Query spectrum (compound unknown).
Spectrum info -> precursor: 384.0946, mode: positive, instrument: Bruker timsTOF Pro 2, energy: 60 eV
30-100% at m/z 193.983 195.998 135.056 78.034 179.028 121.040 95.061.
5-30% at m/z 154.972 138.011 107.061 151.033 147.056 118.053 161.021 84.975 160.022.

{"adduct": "[M+H]+", "formula": "C20H18ClN3OS", "smiles": "O=C(c1cnc(-c2ccccc2Cl)s1)N(c1ccccn1)C1CCCC1"}
